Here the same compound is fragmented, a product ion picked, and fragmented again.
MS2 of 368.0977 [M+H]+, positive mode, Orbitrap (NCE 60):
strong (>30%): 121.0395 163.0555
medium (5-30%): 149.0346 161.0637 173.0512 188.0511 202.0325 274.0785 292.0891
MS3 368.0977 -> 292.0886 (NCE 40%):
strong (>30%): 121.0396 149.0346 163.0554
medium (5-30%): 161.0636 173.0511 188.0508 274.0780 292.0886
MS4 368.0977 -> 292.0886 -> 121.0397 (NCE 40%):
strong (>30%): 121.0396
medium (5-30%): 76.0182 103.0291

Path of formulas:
C18H15FN5OS+ -(CH4N2S)-> C17H11FN3O+ -(C11H6FN)-> C6H5N2O+
FORMULA: C18H14FN5OS
CLASS: Benzenoids > Benzene and substituted derivatives > Anilides
NAME: Atabecestat
SMILES: CC1(c2cc(NC(=O)c3ccc(C#N)cn3)ccc2F)C=CSC(N)=N1
